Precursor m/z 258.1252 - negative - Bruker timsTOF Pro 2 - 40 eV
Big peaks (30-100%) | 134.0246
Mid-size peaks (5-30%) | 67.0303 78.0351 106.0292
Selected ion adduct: [M-H]-
Which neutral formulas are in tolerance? C6H19ClFN7O (+0.4 ppm), C7H17N9S (-1.1 ppm), C14H17N3O2 (+1.5 ppm), C9H20F3N3S (-2.0 ppm); 12 CHNOPSFCl formulas within 10 ppm
What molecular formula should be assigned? C14H17N3O2
Parent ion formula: C14H16N3O2-
Which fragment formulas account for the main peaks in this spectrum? 134.0246 C7H4NO2-, 106.0292 C6H4NO-, 78.0351 C5H4N-, 67.0303 C3H3N2-
Anyone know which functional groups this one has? amide; benzene ring; pyrazole
Substance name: N-(4-ethoxyphenyl)-3-(1H-pyrazol-1-yl)propanamide
Which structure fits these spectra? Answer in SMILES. CCOc1ccc(NC(=O)CCn2cccn2)cc1
